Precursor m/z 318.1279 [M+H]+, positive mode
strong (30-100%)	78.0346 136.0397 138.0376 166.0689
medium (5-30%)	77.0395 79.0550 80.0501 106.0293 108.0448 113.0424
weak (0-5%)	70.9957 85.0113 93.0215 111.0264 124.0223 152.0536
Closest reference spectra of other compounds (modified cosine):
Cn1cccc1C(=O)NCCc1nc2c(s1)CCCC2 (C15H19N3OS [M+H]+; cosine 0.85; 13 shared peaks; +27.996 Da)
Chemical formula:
C16H19N3O2S
Exercise: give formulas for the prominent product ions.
166.0689 C9H12NS+; 138.0376 C7H8NS+; 136.0397 C7H6NO2+; 80.0501 C5H6N+; 78.0346 C5H4N+
Going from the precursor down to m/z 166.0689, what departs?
C7H8N2O2
Structure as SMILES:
C1CCc2nc(CCNC(=O)c3cccnc3OC)sc2C1
Compound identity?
2-methoxy-N-[2-(4,5,6,7-tetrahydro-1,3-benzothiazol-2-yl)ethyl]pyridine-3-carboxamide
MS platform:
Bruker timsTOF Pro 2
CE:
60 eV
Collision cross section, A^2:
177.2
